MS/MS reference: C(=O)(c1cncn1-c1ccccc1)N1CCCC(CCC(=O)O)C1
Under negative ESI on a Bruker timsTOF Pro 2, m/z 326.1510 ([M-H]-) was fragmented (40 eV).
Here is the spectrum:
92.0499, 269 C6H6N-; 143.0616, 999 C9H7N2-; 144.0449, 27; 169.0398, 127 C10H5N2O-; 183.0106, 150; 186.0656, 50 C10H8N3O-; 282.1505, 22; 282.1593, 146 C17H20N3O-
CCS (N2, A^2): 184.6
